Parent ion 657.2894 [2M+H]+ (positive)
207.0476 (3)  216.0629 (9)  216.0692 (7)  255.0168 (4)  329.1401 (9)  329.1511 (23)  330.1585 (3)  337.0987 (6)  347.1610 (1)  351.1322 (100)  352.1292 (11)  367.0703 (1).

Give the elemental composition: C18H20N2O4. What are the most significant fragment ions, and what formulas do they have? 329.1511 C18H21N2O4+. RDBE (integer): 10. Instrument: Bruker timsTOF Pro 2. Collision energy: 40 eV. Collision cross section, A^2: 252.8.
